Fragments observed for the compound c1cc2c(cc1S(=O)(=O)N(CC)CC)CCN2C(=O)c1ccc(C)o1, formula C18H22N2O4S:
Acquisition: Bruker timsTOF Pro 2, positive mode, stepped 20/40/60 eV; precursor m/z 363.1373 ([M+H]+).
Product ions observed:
ABUNDANT, >30% at m/z 109.0288 [C6H5O2+],363.1380 [C18H23N2O4S+].
LESS ABUNDANT, 5-30% at m/z 226.0866 [C14H12NO2+],227.0934 [C14H13NO2+],290.0486 [C14H12NO4S+].
LOW ABUNDANCE, <5% at m/z 118.0654 [C8H8N+],146.0604 [C9H8NO+],242.0812.
Ion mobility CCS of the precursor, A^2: 190.0
